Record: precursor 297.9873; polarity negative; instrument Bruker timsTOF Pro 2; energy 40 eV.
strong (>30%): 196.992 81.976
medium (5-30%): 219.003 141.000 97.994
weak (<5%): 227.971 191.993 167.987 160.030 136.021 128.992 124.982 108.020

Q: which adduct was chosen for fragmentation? [M-H]-. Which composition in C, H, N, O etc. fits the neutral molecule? C11H7ClFN3O2S. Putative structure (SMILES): NC(=O)c1cnc(NC(=O)c2ccc(F)cc2Cl)s1.
